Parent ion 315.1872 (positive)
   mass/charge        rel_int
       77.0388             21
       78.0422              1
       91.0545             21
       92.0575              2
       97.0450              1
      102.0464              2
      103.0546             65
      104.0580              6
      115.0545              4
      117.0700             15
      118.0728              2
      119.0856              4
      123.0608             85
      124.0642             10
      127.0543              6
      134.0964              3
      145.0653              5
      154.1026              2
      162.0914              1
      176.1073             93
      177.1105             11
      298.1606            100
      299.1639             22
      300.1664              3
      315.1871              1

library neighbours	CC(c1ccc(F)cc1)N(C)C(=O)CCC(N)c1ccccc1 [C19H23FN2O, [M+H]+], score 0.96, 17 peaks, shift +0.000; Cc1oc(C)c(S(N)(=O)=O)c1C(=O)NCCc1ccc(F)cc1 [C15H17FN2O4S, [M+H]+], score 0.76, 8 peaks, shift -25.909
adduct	[M+H]+
neutral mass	314.1794
formula	C19H23FN2O
smiles	CC(c1ccccc1F)N(C)C(=O)CCC(N)c1ccccc1
name	4-amino-N-[1-(2-fluorophenyl)ethyl]-N-methyl-4-phenylbutanamide
instrument	Bruker timsTOF Pro 2
collision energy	20/40/60 eV combined
ccs	177.8
